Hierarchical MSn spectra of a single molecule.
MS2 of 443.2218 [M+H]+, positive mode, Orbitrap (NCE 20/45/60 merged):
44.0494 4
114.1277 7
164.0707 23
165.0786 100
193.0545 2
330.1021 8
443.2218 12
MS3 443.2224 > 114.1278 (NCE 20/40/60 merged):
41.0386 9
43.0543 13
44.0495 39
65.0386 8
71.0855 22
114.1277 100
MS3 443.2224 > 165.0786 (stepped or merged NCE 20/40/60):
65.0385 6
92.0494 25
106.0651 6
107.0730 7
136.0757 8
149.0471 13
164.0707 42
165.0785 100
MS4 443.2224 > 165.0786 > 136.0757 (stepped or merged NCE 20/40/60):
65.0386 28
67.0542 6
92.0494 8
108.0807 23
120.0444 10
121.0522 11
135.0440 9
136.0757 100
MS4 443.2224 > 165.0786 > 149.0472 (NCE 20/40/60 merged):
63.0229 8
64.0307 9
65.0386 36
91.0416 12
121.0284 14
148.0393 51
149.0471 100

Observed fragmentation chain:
C22H31N6O2S+ -(C15H15N5O2S)-> C7H16N+
C22H31N6O2S+ -(C13H20N5S)-> C9H11NO2+ -(CHO)-> C8H10NO+
C22H31N6O2S+ -(C13H20N5S)-> C9H11NO2+ -(CH4)-> C8H7NO2+
{"formula": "C22H30N6O2S", "class": "Aryl thioethers", "smiles": "CN(C)c1cc2c(cc1Sc1nc3c(N)nccc3n1CCNCC(C)(C)C)OCO2"}
